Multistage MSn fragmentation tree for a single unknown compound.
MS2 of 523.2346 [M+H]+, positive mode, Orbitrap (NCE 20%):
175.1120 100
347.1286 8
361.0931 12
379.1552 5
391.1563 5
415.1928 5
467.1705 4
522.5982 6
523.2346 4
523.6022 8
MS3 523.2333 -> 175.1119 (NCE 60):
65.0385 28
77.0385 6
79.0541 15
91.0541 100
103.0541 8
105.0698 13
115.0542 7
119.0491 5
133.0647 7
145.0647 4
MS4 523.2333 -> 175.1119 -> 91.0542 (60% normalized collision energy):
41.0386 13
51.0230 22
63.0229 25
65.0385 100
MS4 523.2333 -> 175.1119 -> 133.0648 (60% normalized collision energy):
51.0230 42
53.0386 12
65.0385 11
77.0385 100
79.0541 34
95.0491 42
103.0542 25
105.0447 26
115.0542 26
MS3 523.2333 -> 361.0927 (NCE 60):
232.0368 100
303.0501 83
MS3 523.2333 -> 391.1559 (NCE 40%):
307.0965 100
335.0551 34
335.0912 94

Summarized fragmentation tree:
C30H35O8+ -(C18H20O7)-> C12H15O+ -(C5H8O)-> C7H7+
C30H35O8+ -(C18H20O7)-> C12H15O+ -(C3H6)-> C9H9O+
C30H35O8+ -(C6H12O3)-> C24H23O5+
Question: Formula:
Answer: C30H34O8
Question: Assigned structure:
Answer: COC(=O)C1(Cc2ccc(O)c(CC=C(C)C)c2)OC(=O)C(OC)=C1c1cc(O)c(O)c(CC=C(C)C)c1
